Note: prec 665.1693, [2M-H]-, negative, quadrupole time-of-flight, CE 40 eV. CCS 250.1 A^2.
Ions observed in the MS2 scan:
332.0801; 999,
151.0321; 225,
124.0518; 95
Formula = C16H16ClN3O3
Smiles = Cn1cc(C(=O)N2CC(C(=O)O)C(c3ccc(Cl)cc3)C2)cn1
